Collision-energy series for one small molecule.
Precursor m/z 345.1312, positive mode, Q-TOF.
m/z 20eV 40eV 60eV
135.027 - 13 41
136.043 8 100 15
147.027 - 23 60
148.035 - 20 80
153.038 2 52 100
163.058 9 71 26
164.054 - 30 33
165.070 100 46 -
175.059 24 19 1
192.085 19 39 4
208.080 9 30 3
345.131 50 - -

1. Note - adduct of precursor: [M+H]+
2. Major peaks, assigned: 208.080 C11H14NOS+, 192.085 C11H14NS+, 175.059 C11H11S+, 164.054 C9H10NS+, 163.058 C10H11S+, 153.038 C8H9OS+, 148.035 C9H8S+, 147.027 C9H7S+
3. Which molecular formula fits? C15H24N2O3S2
4. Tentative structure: CCN(CC)S(=O)(=O)N1CCC2(CC1)OCCc1ccsc12
5. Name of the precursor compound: N,N-diethyl-4',5'-dihydrospiro[piperidine-4,7'-thieno[2,3-c]pyran]-1-sulfonamide
